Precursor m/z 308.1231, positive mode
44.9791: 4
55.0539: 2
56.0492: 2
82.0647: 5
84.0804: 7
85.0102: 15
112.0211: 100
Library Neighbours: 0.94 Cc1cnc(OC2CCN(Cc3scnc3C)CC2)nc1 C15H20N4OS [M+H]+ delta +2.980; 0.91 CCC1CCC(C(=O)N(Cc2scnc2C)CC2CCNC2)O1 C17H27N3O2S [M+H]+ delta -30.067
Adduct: [M+H]+
Formula: C15H18FN3OS
Smiles: Cc1ncsc1CN1CCC(COc2ccc(F)cn2)C1
Instrument: Orbitrap ID-X
Collision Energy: 60% (normalized)
